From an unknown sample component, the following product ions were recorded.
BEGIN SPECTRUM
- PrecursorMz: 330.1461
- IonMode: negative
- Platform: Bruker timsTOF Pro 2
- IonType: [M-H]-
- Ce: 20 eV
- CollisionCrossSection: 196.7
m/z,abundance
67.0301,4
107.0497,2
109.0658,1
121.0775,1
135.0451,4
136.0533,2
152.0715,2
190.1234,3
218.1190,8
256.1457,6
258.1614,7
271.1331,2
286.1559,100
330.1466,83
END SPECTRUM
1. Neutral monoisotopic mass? 331.1532
2. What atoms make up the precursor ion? C17H20N3O4-
3. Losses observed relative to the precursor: CO2 (carbon dioxide) to 286.1559
4. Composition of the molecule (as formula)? C17H21N3O4
5. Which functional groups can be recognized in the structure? carboxylic acid; amide; piperidine; furan; pyrazole
6. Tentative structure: CC(C)c1occc1C(=O)N1CCC(n2cc(C(=O)O)cn2)CC1
7. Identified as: 1-{1-[2-(propan-2-yl)furan-3-carbonyl]piperidin-4-yl}-1H-pyrazole-4-carboxylic acid
